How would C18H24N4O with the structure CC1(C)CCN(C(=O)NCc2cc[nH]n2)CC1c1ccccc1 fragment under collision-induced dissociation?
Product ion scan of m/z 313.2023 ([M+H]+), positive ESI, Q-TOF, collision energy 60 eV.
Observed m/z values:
77.0384 ... 82 C6H5+
81.0458 ... 124 C4H5N2+
91.0549 ... 999 C7H7+
96.0813 ... 46 C6H10N+
98.0974 ... 64 C6H12N+
103.0544 ... 45 C8H7+
105.0705 ... 188 C8H9+
117.0708 ... 119 C9H9+
128.0498 ... 76 C9H6N+
131.0861 ... 55 C10H11+
145.1028 ... 43 C11H13+
146.0592 ... 42 C9H8NO+
182.0975 ... 66 C13H12N+
183.1031 ... 46
216.1391 ... 66 C14H18NO+
